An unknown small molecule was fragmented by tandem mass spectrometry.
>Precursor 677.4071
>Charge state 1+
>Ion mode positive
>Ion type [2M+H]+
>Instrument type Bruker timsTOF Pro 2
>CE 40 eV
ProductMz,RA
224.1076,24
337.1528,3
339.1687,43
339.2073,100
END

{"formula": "C21H26N2O2", "smiles": "O=C(c1cccc(NCCc2ccccc2)c1)N1CCCC(CO)C1"}
